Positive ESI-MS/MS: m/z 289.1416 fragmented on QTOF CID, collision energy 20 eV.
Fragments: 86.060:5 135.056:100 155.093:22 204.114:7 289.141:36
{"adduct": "[M+H]+", "formula": "C13H16N6O2", "smiles": "Cc1ccc(NC(=O)N2CC(O)C(n3ccnn3)C2)cn1"}
